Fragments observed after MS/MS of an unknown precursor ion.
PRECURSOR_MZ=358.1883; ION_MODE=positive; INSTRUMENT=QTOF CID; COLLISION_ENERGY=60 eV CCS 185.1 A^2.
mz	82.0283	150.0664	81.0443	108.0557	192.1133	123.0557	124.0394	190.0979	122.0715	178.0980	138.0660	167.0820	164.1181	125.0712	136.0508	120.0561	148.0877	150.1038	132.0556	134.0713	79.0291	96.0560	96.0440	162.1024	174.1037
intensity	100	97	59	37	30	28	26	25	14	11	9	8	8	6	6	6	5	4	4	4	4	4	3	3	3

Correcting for [M+H]+, the parent compound comes out at 358.1883 - 1.0073 = 357.1810 Da.
10 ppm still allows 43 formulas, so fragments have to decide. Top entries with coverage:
C15H24FN5O4 -0.6 ppm, 100%
C16H28N3O4P -2.0 ppm, 100%
C18H23N5O3 +2.6 ppm, 100%
C13H24ClN9O +5.0 ppm, 100%
Fragment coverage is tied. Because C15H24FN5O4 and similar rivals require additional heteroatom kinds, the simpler C18H23N5O3 is chosen (+2.6 ppm; RDBE 10).
Subformula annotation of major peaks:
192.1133 C10H14N3O+, loss of C8H10N2O2
150.0664 C7H8N3O+, loss of C11H16N2O2
124.0394 C6H6NO2+, loss of C12H18N4O
123.0557 C6H7N2O+, loss of C12H17N3O2
108.0557 C5H6N3+, loss of C13H18N2O3
82.0283 C4H4NO+, loss of C14H20N4O2
81.0443 C4H5N2+, loss of C14H19N3O3
So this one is 4-(3,5-dimethyl-1,2-oxazole-4-carbonyl)-2-[2-(pyrrolidin-1-yl)pyrimidin-4-yl]morpholine, C18H23N5O3, with SMILES Cc1noc(C)c1C(=O)N1CCOC(c2ccnc(N3CCCC3)n2)C1.
